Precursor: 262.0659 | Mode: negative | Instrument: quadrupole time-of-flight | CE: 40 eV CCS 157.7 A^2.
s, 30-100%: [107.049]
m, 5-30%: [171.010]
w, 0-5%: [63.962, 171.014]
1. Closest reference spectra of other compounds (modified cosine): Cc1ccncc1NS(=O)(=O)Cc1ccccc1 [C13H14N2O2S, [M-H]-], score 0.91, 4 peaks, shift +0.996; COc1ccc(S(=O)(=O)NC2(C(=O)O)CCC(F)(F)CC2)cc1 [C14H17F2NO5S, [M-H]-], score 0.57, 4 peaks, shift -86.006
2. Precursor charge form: [M-H]-
3. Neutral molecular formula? C12H13N3O2S
4. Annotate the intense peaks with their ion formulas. 171.010 C5H5N3O2S-
5. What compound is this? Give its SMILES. c1ccccc1CS(=O)(=O)Nc1ccc(N)nc1
6. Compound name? N-(6-aminopyridin-3-yl)-1-phenylmethanesulfonamide
